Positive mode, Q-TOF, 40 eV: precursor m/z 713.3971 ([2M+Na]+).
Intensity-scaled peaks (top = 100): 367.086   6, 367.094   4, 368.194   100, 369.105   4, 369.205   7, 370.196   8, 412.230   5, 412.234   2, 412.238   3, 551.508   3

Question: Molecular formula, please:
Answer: C19H27N3O3
Question: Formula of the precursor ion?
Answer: C38H54N6NaO6+
Question: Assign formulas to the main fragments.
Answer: 368.194 C19H27N3NaO3+
